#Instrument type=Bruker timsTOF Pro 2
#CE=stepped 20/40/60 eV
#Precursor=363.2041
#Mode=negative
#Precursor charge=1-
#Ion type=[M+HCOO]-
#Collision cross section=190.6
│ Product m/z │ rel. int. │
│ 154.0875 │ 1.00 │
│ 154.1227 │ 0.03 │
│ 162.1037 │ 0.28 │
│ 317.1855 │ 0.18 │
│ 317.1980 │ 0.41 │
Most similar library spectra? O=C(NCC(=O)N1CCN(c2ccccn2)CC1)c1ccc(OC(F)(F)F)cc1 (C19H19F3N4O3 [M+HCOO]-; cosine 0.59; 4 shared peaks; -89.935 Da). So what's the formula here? C17H26N4O2. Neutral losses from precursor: CH2O2 (formic acid from the adduct) to 317.1980. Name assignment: 3-[(1-hydroxycyclohexyl)methyl]-1-[2-(pyrrolidin-1-yl)pyridin-3-yl]urea. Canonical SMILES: O=C(NCC1(O)CCCCC1)Nc1cccnc1N1CCCC1.
